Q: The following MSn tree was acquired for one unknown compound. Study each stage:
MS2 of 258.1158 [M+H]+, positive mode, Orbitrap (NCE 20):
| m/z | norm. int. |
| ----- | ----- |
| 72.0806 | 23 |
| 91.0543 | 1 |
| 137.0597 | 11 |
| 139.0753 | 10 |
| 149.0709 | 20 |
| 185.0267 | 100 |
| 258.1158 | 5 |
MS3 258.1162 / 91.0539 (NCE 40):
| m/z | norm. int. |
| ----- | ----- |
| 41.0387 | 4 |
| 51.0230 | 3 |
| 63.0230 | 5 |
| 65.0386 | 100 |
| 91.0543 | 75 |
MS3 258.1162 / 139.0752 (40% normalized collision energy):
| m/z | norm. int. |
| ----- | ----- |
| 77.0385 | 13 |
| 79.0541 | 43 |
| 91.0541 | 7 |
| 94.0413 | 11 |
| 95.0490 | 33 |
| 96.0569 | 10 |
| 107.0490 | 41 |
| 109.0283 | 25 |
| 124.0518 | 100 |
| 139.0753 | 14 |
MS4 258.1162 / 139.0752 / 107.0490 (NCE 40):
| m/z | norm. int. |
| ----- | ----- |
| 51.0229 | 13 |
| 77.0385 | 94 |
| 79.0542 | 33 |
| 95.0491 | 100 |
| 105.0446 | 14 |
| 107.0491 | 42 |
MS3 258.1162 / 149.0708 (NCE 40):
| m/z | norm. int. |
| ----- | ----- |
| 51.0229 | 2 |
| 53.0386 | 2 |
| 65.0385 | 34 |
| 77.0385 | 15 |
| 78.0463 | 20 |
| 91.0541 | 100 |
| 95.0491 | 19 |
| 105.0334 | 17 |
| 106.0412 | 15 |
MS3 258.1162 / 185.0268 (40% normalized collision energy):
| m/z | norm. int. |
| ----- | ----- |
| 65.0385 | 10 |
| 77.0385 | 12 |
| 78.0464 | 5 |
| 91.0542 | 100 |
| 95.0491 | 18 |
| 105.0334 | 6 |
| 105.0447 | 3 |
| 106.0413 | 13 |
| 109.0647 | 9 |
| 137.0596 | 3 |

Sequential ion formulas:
C12H20NO3S+, minus C5H13NO3S gives C7H7+
C12H20NO3S+, minus C4H11N gives C8H9O3S+
Which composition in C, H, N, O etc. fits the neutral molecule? C12H19NO3S. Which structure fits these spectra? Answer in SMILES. CCN(CC)S(=O)(=O)c1ccc(OC)c(C)c1.
